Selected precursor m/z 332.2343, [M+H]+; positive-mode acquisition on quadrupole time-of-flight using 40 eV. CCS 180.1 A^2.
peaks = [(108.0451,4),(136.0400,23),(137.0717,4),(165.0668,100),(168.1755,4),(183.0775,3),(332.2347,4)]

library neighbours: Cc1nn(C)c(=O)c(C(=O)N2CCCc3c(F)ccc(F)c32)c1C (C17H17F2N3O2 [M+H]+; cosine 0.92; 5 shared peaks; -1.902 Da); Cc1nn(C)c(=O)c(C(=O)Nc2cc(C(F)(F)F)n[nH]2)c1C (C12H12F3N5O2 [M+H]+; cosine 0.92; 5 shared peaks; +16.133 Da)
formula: C19H29N3O2
precursor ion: C19H30N3O2+
groups: amide
smiles: Cc1nn(C)c(=O)c(C(=O)N2CCCC3(CCCCC3)CC2)c1C
name: 4-{9-azaspiro[5.6]dodecane-9-carbonyl}-2,5,6-trimethyl-2,3-dihydropyridazin-3-one
